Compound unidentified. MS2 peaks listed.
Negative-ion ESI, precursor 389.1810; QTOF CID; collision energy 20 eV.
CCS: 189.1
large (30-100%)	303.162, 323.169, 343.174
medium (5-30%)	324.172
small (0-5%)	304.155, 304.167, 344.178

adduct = [M+HCOO]-
formula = C16H23F3N4O
smiles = Cn1ccnc1CN1CC(F)CC1CNC(=O)C1CCC(F)(F)C1
